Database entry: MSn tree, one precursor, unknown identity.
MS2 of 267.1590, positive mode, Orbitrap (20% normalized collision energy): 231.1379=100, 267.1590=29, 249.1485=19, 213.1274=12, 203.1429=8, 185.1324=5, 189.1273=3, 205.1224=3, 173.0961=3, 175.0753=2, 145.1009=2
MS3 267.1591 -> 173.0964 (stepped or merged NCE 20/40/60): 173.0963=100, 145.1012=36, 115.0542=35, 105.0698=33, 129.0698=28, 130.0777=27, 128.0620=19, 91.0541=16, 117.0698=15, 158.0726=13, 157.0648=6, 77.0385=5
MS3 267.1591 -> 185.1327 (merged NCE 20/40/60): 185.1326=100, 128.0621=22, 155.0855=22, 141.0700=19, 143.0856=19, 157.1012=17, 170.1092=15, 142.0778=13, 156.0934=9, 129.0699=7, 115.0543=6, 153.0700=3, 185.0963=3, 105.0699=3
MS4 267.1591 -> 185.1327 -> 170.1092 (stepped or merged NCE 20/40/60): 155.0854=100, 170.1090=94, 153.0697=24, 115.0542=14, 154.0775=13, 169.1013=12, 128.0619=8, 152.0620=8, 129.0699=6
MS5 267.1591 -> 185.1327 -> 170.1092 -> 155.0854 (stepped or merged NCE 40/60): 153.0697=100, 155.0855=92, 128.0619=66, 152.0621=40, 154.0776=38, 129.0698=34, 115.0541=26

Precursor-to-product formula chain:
C15H23O4+ -(C3H10O3)-> C12H13O+
C15H23O4+ -(CH6O4)-> C14H17+ -(CH3)-> C13H14+ -(CH3)-> C12H11+
ADDUCT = [M+H]+
FORMULA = C15H22O4
NP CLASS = Terpenoids > Sesquiterpenoids
NAME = Zedoalactone c
SMILES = CC1=C2CC3C(CCC3(C)O)C(C)(O)CC2OC1=O
